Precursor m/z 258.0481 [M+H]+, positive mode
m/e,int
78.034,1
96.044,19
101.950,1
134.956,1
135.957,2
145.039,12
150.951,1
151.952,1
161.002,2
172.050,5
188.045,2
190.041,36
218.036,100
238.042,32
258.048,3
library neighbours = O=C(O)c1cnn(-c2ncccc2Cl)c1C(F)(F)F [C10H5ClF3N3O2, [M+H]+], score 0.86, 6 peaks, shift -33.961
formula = C10H6F3N3O2
precursor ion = C10H7F3N3O2+
groups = carboxylic acid, pyridine, pyrazole, trifluoromethyl
smiles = O=C(O)c1cnn(-c2ccccn2)c1C(F)(F)F
instrument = Orbitrap ID-X
collision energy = NCE 30%
